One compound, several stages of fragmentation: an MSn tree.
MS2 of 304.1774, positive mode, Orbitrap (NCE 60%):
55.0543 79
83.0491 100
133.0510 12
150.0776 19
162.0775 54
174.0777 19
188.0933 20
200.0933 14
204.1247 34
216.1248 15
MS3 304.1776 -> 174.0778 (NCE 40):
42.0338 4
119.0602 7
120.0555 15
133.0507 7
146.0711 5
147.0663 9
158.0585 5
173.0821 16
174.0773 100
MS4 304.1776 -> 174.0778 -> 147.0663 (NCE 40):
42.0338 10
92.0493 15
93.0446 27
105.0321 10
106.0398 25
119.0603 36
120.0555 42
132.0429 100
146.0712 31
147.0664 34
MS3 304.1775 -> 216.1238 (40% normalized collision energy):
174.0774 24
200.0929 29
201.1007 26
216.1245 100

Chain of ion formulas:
C15H22N5O2+ -(C7H14O2)-> C8H8N5+ -(CHN)-> C7H7N4+
C15H22N5O2+ -(C4H8O2)-> C11H14N5+
{"adduct": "[M+H]+", "formula": "C15H21N5O2", "smiles": "Cn1ncc2c(N3CC(C)(C)OC4(CCOC4)C3)ncnc21"}
